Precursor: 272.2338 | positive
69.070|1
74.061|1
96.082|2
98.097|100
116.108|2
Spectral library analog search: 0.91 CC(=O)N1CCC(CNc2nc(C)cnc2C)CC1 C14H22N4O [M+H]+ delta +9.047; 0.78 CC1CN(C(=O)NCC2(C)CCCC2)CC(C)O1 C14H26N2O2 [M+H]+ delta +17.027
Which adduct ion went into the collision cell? [M+H]+
Molecular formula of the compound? C14H29N3O2
What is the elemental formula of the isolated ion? C14H30N3O2+
Deduced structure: CCNC(=O)N1CCC(CN(CCO)C(C)C)CC1
MS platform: Bruker timsTOF Pro 2
CE: 40 eV
Collision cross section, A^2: 163.0
